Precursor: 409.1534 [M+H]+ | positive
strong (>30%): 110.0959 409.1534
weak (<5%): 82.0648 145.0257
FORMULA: C21H20F4N2O2
PRECURSOR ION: C21H21F4N2O2+
SMILES: c1cc(F)cc(N(Cc2cc(F)c(F)c(F)c2)C(=O)OC2CN3CCC2CC3)c1
NAME: Tarafenacin
INSTRUMENT: Orbitrap ID-X
COLLISION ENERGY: 20% (normalized)
